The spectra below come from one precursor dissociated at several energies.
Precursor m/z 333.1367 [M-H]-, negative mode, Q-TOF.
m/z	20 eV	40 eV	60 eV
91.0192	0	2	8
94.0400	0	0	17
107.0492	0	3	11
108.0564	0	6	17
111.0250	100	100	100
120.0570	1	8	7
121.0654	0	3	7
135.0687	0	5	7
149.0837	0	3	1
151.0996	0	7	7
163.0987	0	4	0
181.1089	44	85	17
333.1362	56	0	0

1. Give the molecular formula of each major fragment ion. 181.1089 C8H13N4O-, 111.0250 C6H4FO-, 108.0564 C5H6N3-, 107.0492 C7H7O-, 94.0400 C4H4N3-
2. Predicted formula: C16H19FN4O3
3. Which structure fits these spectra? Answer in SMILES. CN(CC1OCCC1c1ncn[nH]1)C(=O)COc1ccccc1F
4. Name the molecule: 2-(2-fluorophenoxy)-N-methyl-N-{[(2S,3S)-3-(1H-1,2,4-triazol-5-yl)oxolan-2-yl]methyl}acetamide
